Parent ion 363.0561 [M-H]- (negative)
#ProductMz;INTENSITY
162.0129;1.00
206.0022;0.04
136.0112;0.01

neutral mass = 364.0630
candidate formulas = C19H18Cl2O3 (+0.2 ppm), C18H12N4O3S (+1.0 ppm), C14H21Cl2F3OS (-2.3 ppm), C11H6F6N8 (+3.9 ppm); 148 CHNOPSFCl formulas within 10 ppm
formula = C18H12N4O3S
fragments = 206.0022 C8H4N3O2S-; 162.0129 C7H4N3S-
smiles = O=C(OCc1cc2ccccc2[nH]c1=O)c1csc(-c2cnccn2)n1
instrument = Bruker timsTOF Pro 2
collision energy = 40 eV
ccs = 264.2
